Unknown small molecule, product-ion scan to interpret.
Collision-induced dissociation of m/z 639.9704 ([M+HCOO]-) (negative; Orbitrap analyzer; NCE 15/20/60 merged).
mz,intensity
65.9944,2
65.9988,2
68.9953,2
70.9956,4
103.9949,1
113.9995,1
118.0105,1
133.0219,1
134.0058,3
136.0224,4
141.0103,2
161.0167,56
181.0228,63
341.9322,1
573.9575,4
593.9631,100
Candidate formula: C20H14Cl3F6N3O3S. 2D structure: Cc1cc(C2=NOC(c3cc(Cl)c(Cl)c(Cl)c3)(C(F)(F)F)C2)sc1C(=O)NCC(=O)NCC(F)(F)F. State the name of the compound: Lotilaner.
